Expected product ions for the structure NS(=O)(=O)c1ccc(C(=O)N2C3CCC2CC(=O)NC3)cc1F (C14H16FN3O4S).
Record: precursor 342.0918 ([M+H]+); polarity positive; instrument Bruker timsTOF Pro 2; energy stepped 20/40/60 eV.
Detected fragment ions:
strong (>30%): 201.9978 [C7H5FNO3S+] 300.0819 [C12H15FN3O3S+] 324.0824 [C14H15FN3O3S+] 325.0684 [C14H14FN2O4S+] 342.0921 [C14H17FN3O4S+]
medium (5-30%): 77.0393 79.0550 82.0660 [C5H8N+] 93.0141 [C6H2F+] 111.0249 123.0931 138.0361 139.0209 156.9759 [C6H2FO2S+] 219.0244 [C7H8FN2O3S+] 282.0719 [C12H13FN3O2S+]
Collision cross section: 182.5
